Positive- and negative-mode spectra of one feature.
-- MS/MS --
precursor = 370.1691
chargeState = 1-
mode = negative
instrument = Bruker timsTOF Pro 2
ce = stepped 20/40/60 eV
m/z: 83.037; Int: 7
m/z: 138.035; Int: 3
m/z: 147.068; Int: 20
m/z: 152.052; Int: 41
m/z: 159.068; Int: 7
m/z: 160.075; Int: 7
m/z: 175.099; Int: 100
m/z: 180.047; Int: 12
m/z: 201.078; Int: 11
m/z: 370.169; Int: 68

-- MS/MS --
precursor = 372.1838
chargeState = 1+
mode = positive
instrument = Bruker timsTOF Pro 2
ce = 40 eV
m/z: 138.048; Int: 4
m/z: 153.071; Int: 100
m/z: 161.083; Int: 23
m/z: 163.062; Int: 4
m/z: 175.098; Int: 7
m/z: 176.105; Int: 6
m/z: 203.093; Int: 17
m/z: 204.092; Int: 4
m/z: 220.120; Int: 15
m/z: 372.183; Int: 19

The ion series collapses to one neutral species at 371.1764 from 370.1691 as [M-H]-, 371.1765 from 372.1838 as [M+H]+.
{"formula": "C19H22FN5O2", "fragments": "from the [M-H]- precursor, 201.078 C10H9N4O-, 180.047 C9H7FNO2-, 175.099 C9H11N4-, 152.052 C8H7FNO-, 147.068 C7H7N4-", "smiles": "COc1ccc(C(C)NC(=O)CCc2c(C)nc3ncnn3c2C)cc1F"}
